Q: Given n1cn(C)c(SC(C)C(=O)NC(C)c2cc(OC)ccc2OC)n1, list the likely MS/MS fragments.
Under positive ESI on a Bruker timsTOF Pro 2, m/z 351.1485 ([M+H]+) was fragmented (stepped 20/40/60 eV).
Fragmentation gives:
|m/e|Abund [%]|Ion|
|:-:|:-:|:-:|
|165.092|100|C10H13O2+|
|150.068|62||
|187.065|25|C6H11N4OS+|
|135.045|23|C8H7O2+|
|170.039|21|C6H8N3OS+|
|105.070|15|C8H9+|
|142.044|10|C5H8N3S+|
|79.054|8|C6H7+|
|103.055|8|C8H7+|
|77.039|7|C6H5+|
|116.028|6|C3H6N3S+|
|135.081|5|C9H11O+|
|120.057|4||
|351.149|3|C16H23N4O3S+|
|107.049|3|C7H7O+|
|91.054|3|C7H7+|
Collision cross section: 186.3
